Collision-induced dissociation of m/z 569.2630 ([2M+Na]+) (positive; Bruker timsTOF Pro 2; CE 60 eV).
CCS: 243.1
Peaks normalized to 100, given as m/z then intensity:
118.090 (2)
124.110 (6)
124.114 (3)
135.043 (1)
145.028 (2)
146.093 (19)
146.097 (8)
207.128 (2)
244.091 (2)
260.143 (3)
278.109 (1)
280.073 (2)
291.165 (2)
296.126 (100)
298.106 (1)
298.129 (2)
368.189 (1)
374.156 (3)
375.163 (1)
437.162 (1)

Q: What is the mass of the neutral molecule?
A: 273.1365
Q: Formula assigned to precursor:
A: C32H38N2NaO6+
Q: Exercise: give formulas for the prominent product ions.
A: 296.126 C16H19NNaO3+, 146.097 C10H12N+, 146.093 C8H13NNa+
Q: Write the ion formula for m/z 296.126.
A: C16H19NNaO3+
Q: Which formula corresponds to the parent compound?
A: C16H19NO3
Q: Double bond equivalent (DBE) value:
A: 8
Q: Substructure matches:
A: carboxylic acid; amide; benzene ring; pyrrolidine
Q: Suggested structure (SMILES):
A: c1cccc(C(=O)N2C(C(=O)O)CC3CCCCC32)c1
